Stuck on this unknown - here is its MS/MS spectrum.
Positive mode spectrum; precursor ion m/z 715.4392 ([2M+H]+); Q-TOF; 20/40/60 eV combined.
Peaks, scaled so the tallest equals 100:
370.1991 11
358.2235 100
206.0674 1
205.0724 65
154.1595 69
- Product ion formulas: 358.2235 C19H28N5O2+; 205.0724 C9H9N4O2+; 154.1595 C10H20N+
- m/z 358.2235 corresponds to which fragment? C19H28N5O2+
- Neutral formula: C19H27N5O2
- Anyone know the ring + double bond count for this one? 9
- Which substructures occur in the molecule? amide, pyrrolidine, pyrazole, pyrimidine
- Output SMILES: C1C(C2CCCCC2)CCN1C(=O)CCc1nc2c(cnn2C)c(=O)[nH]1
